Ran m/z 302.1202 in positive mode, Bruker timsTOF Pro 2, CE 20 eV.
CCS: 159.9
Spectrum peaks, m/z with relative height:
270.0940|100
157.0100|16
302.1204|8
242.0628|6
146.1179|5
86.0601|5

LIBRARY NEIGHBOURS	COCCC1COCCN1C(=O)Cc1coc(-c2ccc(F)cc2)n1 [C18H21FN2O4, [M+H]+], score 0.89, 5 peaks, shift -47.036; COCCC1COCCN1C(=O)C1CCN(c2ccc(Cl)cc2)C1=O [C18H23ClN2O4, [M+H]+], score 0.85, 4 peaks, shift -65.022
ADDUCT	[M+H]+
CANDIDATE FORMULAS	C14H17F2NO4 (+1.2 ppm), C9H18ClF2N5O2 (+4.0 ppm), C10H19N7S2 (-4.7 ppm), C11H17FN5O2P (+8.4 ppm); 37 CHNOPSFCl formulas within 10 ppm
FORMULA	C14H17F2NO4
SMILES	C1(CCOC)COCCN1C(=O)c1ccc(O)c(F)c1F
